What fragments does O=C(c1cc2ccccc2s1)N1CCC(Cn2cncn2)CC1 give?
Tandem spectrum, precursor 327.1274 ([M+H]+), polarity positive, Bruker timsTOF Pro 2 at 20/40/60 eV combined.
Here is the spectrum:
89.0392/13,133.0110/21,161.0061/100,258.0951/5,
327.1280/9
